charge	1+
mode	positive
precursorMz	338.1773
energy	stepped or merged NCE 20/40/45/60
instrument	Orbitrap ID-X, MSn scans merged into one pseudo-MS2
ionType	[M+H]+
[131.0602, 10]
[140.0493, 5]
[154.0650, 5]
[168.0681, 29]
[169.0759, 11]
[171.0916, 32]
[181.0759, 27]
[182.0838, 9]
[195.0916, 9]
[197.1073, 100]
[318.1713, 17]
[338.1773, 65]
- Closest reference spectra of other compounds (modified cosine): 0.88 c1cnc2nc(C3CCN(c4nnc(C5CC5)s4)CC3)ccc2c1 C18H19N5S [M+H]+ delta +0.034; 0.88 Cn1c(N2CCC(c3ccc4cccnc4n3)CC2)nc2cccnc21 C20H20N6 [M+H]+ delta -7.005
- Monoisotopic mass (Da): 337.1703
- Neutral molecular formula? C19H20FN5
- Which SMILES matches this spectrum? CCc1ncnc(N2CCC(c3ccc4cccnc4n3)CC2)c1F
